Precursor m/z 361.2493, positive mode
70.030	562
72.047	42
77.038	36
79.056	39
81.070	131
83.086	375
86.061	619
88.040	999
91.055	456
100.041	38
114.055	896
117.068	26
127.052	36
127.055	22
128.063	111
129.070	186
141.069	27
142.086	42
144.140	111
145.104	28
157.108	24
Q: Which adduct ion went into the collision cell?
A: [M+H]+
Q: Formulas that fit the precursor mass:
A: C21H32N2O3 (+2.0 ppm), C21H32F4 (-5.5 ppm), C16H30F2N6O (-8.0 ppm), C17H28N8O (+9.5 ppm); 21 CHNOPSFCl formulas within 10 ppm
Q: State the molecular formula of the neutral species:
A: C21H32N2O3
Q: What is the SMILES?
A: CC(C)CC1COCCN1C(=O)NCC1(c2ccccc2)CCOCC1
Q: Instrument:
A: Bruker timsTOF Pro 2
Q: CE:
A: 60 eV
Q: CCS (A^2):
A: 187.0
